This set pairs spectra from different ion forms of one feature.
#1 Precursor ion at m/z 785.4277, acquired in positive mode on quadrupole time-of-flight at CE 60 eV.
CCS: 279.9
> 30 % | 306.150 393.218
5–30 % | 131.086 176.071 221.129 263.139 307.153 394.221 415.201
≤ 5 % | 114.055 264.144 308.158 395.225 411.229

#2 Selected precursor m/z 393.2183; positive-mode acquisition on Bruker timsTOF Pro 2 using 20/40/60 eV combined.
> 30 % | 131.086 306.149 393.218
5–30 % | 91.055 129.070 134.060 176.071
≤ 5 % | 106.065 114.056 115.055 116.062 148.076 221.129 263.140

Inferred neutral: 392.2102 from 785.4277 as [2M+H]+, 392.2110 from 393.2183 as [M+H]+
{"formula": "C24H28N2O3", "fragments": "from the [M+H]+ precursor, 306.149 C20H20NO2+, 176.071 C10H10NO2+, 134.060 C8H8NO+, 131.086 C10H11+, 91.055 C7H7+", "name": "N-[2-methyl-3-(morpholine-4-carbonyl)phenyl]-2-(1,2,3,4-tetrahydronaphthalen-1-yl)acetamide", "smiles": "c12ccccc1CCCC2CC(=O)Nc1cccc(C(=O)N2CCOCC2)c1C"}
